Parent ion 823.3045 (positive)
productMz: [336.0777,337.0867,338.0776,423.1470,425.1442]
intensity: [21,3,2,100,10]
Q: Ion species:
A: [2M+Na]+
Q: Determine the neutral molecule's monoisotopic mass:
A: 400.1569
Q: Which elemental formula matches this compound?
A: C20H24N4O3S
Q: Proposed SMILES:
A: c1cncc(C(=O)Nc2sc3c(c2C(=O)N2CCOCC2)CCC(C)(C)C3)n1
Q: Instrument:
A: Bruker timsTOF Pro 2
Q: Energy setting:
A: 60 eV
Q: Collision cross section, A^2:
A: 286.3
